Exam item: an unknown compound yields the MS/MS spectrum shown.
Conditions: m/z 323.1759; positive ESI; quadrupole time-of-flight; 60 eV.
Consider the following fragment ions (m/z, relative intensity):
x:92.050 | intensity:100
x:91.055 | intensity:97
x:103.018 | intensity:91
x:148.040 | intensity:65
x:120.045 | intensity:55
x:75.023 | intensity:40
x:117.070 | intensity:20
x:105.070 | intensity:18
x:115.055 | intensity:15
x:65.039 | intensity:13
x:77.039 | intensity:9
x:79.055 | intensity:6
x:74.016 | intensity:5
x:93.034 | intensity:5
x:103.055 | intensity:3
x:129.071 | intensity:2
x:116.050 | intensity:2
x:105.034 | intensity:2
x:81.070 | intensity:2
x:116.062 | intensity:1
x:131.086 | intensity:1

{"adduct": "[M+H]+", "formula": "C20H22N2O2", "groups": "amide, benzene ring, piperidine", "smiles": "CC1(c2ccccc2)CCCN(C(=O)c2cccc(C(N)=O)c2)C1"}
